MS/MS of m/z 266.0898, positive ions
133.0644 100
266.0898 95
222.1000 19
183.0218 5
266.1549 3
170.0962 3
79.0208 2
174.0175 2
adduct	[M+Na]+
formula	C13H13N3O2
fragments	222.1000 C12H13N3Na+
smiles	Cc1ccc(-n2nnc(C(=O)O)c2C2CC2)cc1
instrument	Orbitrap ID-X
collision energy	NCE 15
